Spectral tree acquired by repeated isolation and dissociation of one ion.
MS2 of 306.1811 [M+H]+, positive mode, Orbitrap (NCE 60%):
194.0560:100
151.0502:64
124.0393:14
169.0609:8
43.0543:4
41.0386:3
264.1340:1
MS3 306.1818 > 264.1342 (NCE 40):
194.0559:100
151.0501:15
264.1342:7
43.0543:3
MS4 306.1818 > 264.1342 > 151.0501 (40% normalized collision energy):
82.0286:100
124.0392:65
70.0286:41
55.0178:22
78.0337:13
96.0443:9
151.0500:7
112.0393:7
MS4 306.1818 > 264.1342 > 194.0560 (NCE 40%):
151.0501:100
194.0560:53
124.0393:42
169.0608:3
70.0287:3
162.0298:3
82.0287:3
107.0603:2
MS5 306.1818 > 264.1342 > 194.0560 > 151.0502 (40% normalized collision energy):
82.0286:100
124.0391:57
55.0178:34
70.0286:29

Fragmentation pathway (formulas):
C16H24N3O3+ -(C3H6)-> C13H18N3O3+ -(C5H10)-> C8H8N3O3+ -(CHNO)-> C7H7N2O2+
{"formula": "C16H23N3O3", "smiles": "Cn1c(=O)n(CCC(C)C)c(=O)c2c(OCCC)ccnc21"}
